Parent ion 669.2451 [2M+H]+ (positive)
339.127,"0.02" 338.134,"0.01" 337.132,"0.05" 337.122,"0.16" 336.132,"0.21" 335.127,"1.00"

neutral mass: 334.1197
formula: C16H19ClN4O2
fragments: 335.127 C16H20ClN4O2+
instrument: Bruker timsTOF Pro 2
collision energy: 20 eV
ccs: 237.0
